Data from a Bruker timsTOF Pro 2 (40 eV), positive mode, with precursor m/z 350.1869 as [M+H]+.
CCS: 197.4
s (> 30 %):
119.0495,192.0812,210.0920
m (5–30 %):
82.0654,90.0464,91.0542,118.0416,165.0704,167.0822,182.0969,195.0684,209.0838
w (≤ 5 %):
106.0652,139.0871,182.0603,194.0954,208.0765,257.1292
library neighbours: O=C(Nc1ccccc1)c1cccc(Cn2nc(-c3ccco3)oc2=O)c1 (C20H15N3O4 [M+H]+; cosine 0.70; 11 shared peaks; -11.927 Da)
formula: C21H23N3O2
precursor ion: C21H24N3O2+
diagnostic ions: 91.0542 = benzyl/tropylium
groups: amide, lactam, tertiary amine, benzene ring, piperidine
smiles: O=C(Nc1ccccc1)c1cccc(CN2CCC3C(=O)NCC3C2)c1
